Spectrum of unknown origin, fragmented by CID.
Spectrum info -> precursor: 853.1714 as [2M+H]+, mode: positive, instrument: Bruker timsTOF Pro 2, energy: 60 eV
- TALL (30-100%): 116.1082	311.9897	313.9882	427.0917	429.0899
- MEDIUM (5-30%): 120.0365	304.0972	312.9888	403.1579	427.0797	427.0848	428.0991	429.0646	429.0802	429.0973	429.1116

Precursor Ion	C38H41Cl2F2N4O8S2+
Fragments	116.1082 C6H14NO+
Formula	C19H20ClFN2O4S
Smiles	c1cc(Cl)c(S(=O)(=O)Nc2ccc(C(=O)N3CCC(CO)CC3)cc2)cc1F
